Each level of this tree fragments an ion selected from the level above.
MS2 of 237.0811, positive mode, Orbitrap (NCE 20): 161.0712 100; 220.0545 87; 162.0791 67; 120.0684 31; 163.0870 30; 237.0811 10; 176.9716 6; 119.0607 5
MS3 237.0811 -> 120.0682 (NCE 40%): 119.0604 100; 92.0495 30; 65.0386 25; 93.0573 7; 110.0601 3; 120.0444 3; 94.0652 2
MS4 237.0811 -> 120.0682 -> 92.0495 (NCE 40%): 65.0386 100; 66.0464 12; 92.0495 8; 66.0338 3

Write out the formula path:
C10H13N4OS+ -(C3H5N2OS)-> C7H8N2+ -(CH2N)-> C6H6N+
Adduct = [M+H]+
Formula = C10H12N4OS
Class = Anilides
Name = Thiacetazone
Smiles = CC(=O)Nc1ccc(C=NNC(N)=S)cc1
